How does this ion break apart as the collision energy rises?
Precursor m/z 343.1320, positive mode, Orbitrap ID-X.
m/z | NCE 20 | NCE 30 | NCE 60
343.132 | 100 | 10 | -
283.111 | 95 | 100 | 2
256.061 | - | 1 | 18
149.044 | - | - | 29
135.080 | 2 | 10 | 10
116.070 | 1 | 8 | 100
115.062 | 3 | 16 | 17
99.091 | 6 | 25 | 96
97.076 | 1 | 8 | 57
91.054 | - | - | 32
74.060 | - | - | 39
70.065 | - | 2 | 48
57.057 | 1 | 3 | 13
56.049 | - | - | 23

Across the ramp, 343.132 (C15H23N2O5S+) is the base peak at the low end and 116.070 (C5H10NO2+) at the high end.
{"adduct": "[M+H]+", "fragments": "283.111 C13H19N2O3S+, 116.070 C5H10NO2+, 115.062 C5H9NO2+, 99.091 C5H11N2+, 97.076 C5H9N2+, 91.054 C7H7+, 74.060 C3H8NO+, 70.065 C4H8N+", "formula": "C15H22N2O5S", "name": "3-[4-(2-methoxy-5-methylphenyl)sulfonylpiperazin-1-yl]propanoic acid", "smiles": "COc1ccc(C)cc1S(=O)(=O)N1CCN(CCC(=O)O)CC1"}
